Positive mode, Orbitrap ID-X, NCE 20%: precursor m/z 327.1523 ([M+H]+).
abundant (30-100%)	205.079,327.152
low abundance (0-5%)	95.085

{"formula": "C19H22N2OS", "precursor_ion": "C19H23N2OS+", "fragments": "205.079 C11H13N2S+; 95.085 C7H11+", "smiles": "CCc1ccc(-c2csc(NC(=O)C3CC4CCC3C4)n2)cc1", "name": "N-[4-(4-ethylphenyl)-1,3-thiazol-2-yl]bicyclo[2.2.1]heptane-2-carboxamide"}
